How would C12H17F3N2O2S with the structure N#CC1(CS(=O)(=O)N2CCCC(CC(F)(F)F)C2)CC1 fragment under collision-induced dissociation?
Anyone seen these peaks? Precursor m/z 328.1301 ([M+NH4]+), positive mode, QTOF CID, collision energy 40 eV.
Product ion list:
65.0234/4 80.0492/22[C5H6N+] 82.0677/4 83.0700/3 84.0812/3[C5H10N+] 93.0598/3 96.0797/3[C6H10N+] 99.1027/3[C6H13N+] 117.0524/8[C6H7F2+] 131.0701/2 138.0613/6 151.0724/3[C7H10F3+] 164.0705/3 166.0840/100[C7H11F3N+] 167.0923/9 168.0986/39[C7H13F3N+] 180.0996/41
